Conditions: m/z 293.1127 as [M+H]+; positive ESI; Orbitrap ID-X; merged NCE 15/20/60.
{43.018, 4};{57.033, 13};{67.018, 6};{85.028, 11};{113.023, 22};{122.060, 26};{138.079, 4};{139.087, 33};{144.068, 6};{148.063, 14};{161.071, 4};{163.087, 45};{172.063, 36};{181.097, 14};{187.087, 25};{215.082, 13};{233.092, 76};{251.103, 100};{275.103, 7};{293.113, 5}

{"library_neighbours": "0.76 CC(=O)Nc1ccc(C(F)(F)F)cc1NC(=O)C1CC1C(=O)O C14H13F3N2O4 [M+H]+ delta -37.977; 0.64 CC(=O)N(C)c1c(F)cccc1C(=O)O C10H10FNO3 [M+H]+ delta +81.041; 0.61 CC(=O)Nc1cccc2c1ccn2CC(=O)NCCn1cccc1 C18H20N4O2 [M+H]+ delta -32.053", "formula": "C14H16N2O5", "fragments": "251.103 C12H15N2O4+; 233.092 C12H13N2O3+; 187.087 C11H11N2O+; 172.063 C10H8N2O+; 163.087 C9H11N2O+; 139.087 C7H11N2O+; 122.060 C7H8NO+; 113.023 C5H5O3+", "neutral_losses": "C2H2O (ketene) to 251.103", "smiles": "c1(OC)ccc(NC(C)=O)c(NC(=O)C2CC2C(=O)O)c1"}
